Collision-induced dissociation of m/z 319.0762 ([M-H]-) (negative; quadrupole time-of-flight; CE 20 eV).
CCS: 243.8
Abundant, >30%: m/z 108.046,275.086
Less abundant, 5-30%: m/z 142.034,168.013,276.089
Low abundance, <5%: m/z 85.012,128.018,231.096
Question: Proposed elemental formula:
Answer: C15H16N2O4S
Question: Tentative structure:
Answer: Cc1sc(=O)n(CC(=O)Nc2ccccc2CC(=O)O)c1C
